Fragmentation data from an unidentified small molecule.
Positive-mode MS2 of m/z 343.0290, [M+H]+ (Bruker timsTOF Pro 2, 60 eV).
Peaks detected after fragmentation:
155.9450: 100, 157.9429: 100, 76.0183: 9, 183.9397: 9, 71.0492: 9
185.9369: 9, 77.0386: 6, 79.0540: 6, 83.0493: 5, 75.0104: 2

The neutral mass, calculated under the [M+H]+ assumption, is 343.0290 - 1.0073 = 342.0217 Da.
The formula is C13H15BrN2O4 (+0.6 ppm, RDBE 7).
Explaining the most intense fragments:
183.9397 C6H3BrNO+, loss of C7H13NO3
155.9450 C5H3BrN+, loss of C8H13NO4
83.0493 C5H7O+, loss of C8H9BrN2O3
79.0540 C6H7+, loss of C7H9BrN2O4
77.0386 C6H5+, loss of C7H11BrN2O4
76.0183 C5H2N+, loss of C8H14BrNO4
71.0492 C4H7O+, loss of C9H9BrN2O3
Cleaved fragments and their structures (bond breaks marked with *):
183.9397 *C(=O)c1ccc(Br)cn1
155.9450 *c1ccc(Br)cn1
83.0493 *C1(*)CCOCC1
76.0183 *c1ccc(*)nc1
Verdict: 2-[4-(5-bromopyridine-2-amido)oxan-4-yl]acetic acid, formula C13H15BrN2O4, SMILES O=C(O)CC1(NC(=O)c2ccc(Br)cn2)CCOCC1.
